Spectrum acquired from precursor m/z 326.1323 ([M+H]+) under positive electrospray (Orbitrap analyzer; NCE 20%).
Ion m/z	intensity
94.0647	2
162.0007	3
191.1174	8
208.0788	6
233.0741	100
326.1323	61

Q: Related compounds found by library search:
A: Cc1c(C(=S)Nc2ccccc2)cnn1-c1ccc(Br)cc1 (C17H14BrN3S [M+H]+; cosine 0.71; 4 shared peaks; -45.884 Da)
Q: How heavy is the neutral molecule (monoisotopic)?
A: 325.1249
Q: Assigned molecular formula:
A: C18H19N3OS
Q: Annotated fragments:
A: 233.0741 C12H13N2OS+, 191.1174 C11H15N2O+
Q: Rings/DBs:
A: 11
Q: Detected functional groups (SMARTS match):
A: amide, aniline nitrogen, benzene ring, pyrrolidine
Q: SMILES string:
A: O=C(c1ccc(NC(=S)Nc2ccccc2)cc1)N1CCCC1
